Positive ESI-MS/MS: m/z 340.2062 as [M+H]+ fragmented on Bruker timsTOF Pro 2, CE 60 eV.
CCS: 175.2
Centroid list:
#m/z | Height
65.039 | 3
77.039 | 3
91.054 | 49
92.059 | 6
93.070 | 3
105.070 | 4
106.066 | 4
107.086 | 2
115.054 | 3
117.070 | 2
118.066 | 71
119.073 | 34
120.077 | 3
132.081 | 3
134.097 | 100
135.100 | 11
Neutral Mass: 339.1980
Precursor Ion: C17H30N3O2S+
Fragments: 134.097 C9H12N+, 119.073 C8H9N+, 118.066 C8H8N+, 106.066 C7H8N+, 105.070 C8H9+, 93.070 C7H9+, 91.054 C7H7+, 77.039 C6H5+
Diagnostic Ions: 91.054 = benzyl/tropylium, 77.039 = phenyl
Formula: C17H29N3O2S
Rdbe: 5
Groups: tertiary amine; aniline nitrogen; sulfonamide; benzene ring; piperidine
Smiles: CN(C)c1ccccc1CN1CCCCC1CCNS(C)(=O)=O
